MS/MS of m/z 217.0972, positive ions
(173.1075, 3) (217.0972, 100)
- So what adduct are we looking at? [M+H]+
- Exact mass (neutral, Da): 216.0899
- Formula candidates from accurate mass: C12H12N2O2 (+0.2 ppm), C9H16ClF3 (+3.1 ppm), C7H15F3N2S (-4.1 ppm), C7H13ClN6 (+4.2 ppm)
- Candidate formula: C12H12N2O2
- How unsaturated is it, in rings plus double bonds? 8
- Structure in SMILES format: Cc1nc2cc(C(=O)O)ccc2n1C1CC1
- Instrument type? Orbitrap ID-X
- Collision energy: NCE 20
